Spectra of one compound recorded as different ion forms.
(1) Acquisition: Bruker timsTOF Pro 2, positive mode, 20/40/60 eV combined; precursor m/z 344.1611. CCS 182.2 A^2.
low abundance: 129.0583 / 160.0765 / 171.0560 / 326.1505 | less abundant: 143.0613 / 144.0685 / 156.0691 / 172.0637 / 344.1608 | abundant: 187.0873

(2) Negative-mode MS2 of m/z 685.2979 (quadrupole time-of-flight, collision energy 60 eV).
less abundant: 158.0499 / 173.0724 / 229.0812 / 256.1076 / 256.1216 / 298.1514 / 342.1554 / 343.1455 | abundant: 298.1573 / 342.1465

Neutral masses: 343.1538 from 344.1611 as [M+H]+; 343.1526 from 685.2979 as [2M-H]-.
formula	C18H21N3O4
fragments	from the [M+H]+ precursor, 187.0873 C11H11N2O+; 172.0637 C10H8N2O+; 156.0691 C10H8N2+; 144.0685 C9H8N2+; 143.0613 C9H7N2+
smiles	COc1ccc(-n2ccc(CNC(=O)C3CCC(C(=O)O)C3)n2)cc1
